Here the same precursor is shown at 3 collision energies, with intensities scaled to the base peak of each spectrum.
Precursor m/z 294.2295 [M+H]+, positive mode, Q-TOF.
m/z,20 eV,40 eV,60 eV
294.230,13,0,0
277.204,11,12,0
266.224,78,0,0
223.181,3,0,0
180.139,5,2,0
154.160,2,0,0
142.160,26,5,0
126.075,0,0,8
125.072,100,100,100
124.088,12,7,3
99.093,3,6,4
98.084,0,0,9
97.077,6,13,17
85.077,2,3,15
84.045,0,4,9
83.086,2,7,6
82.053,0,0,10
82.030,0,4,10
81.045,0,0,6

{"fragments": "277.204 C15H25N4O+, 142.160 C9H20N+", "formula": "C15H27N5O", "smiles": "c1c(C(=O)NCCCC2CCCCC2)nnn1CCCN", "name": "1-(3-aminopropyl)-N-(3-cyclohexylpropyl)-1H-1,2,3-triazole-4-carboxamide"}
